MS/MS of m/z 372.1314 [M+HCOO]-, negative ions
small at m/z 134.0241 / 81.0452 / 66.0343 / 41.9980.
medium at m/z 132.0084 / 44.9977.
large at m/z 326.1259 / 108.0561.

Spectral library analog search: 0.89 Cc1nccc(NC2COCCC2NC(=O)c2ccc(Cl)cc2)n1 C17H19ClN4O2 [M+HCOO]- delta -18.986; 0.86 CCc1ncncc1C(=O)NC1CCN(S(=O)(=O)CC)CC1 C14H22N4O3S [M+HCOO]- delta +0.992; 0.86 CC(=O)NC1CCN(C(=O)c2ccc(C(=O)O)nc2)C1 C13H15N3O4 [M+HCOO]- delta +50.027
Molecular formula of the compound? C16H17N5O3
Rings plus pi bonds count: 11
Substructures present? urea, benzene ring
Give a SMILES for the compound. c1cc(NC(=O)N2CC(n3cc(C4CC4)nn3)C2)cc2c1OCO2
Which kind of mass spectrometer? Orbitrap ID-X
Collision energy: merged NCE 15/20/60
